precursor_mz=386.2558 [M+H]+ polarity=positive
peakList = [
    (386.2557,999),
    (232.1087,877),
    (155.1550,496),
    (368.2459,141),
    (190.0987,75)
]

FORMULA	C21H31N5O2
FRAGMENTS	368.2459 C21H30N5O+; 232.1087 C12H14N3O2+; 155.1550 C9H19N2+
GROUPS	amide, tertiary amine, pyridine, pyrrolidine, pyrazole
SMILES	Cc1nn(C)c2[nH]c(=O)c(CCC(=O)N3CCC(CN4CCCC4)C3)c(C)c12
INSTRUMENT	Bruker timsTOF Pro 2
COLLISION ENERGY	20 eV
CCS	196.1
